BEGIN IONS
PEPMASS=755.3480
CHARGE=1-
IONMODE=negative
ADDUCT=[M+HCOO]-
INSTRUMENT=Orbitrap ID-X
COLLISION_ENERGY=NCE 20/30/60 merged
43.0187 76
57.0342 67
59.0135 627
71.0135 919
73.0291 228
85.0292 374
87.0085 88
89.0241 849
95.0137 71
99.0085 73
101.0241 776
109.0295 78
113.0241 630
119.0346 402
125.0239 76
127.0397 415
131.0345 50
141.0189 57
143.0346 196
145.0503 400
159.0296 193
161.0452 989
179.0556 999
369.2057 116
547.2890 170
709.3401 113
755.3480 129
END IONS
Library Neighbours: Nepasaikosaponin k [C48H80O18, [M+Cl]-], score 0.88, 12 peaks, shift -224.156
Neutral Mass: 710.3514
Formula: C36H54O14
Np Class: Terpenoids / Steroids
Smiles: OCC1OC(OC2C(C)OC(OC3CCC4(C=O)C(CCC5C4CCC4(C)C(C6=CC(=O)OC6)CCC54O)C3)C(O)C2OC)C(O)C(O)C1O
Name: Boivinide A
Main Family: Apocynaceae
